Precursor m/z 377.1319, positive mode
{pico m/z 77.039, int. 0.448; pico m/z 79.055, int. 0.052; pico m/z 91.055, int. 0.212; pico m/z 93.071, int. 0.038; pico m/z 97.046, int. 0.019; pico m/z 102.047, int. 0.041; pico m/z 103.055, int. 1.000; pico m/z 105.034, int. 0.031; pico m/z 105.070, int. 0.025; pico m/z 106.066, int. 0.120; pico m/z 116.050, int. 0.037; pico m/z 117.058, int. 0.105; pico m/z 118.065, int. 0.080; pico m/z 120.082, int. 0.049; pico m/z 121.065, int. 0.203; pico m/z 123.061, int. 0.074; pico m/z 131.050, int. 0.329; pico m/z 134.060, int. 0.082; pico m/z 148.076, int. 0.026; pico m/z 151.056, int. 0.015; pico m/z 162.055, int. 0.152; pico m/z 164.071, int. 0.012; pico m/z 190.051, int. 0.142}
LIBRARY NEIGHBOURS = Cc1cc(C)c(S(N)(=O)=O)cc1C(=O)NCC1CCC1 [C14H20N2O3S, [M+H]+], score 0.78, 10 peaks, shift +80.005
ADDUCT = [M+H]+
CANDIDATE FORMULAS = C19H18F2N2O4 (+3.1 ppm), C16H22ClF5O2 (+4.7 ppm), C14H27ClF2N2OS2 (+6.6 ppm); 129 CHNOPSFCl formulas within 10 ppm
FORMULA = C19H18F2N2O4
FRAGMENTS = 162.055 C9H8NO2+, 131.050 C9H7O+, 121.065 C8H9O+, 117.058 C8H7N+, 103.055 C8H7+
SMILES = CC(NC(=O)c1cccc(N2CCOC2=O)c1)c1ccccc1OC(F)F
INSTRUMENT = Bruker timsTOF Pro 2
COLLISION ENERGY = 60 eV
CCS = 186.2
